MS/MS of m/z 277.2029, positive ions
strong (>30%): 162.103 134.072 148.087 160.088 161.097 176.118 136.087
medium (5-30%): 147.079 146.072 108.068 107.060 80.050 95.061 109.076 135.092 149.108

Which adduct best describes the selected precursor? [M+H]+. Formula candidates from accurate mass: C15H24N4O (+2.2 ppm), C15H32S2 (+3.9 ppm), C14H29ClN2O (-4.4 ppm), C14H28O5 (+7.1 ppm), C12H28N4OS (-10.0 ppm); 8 CHNOPSFCl formulas within 10 ppm. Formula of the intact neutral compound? C15H24N4O. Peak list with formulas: 176.118 C10H14N3+; 162.103 C9H12N3+; 160.088 C9H10N3+; 148.087 C8H10N3+; 146.072 C8H8N3+; 136.087 C7H10N3+; 134.072 C7H8N3+; 108.068 C6H8N2+. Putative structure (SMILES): C1N(c2ncnc3c2CN(C)CC3)CC(C)OC1(C)C. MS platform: Bruker timsTOF Pro 2. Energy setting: 60 eV. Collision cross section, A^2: 167.6.
